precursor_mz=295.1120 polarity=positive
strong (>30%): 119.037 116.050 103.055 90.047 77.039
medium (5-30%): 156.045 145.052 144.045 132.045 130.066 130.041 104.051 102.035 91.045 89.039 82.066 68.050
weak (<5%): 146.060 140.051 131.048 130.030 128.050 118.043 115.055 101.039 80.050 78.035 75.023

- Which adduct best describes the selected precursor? [M+H]+
- Candidate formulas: C12H23O4PS (-2.5 ppm), C14H18N2O3S (+3.1 ppm), C13H21Cl2FN2 (-6.3 ppm); 38 CHNOPSFCl formulas within 10 ppm
- Formula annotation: C14H18N2O3S
- Fragmentation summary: 119.037 C7H5NO+, 116.050 C8H6N+, 103.055 C8H7+, 90.047 C7H6+, 77.039 C6H5+
- Substructure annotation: sulfone, tertiary amine, nitrile, benzene ring
- What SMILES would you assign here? CCS(=O)(=O)CCN1CC(Oc2ccc(C#N)cc2)C1
- Instrument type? Bruker timsTOF Pro 2
- Which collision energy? 60 eV
- Collision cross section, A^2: 177.7
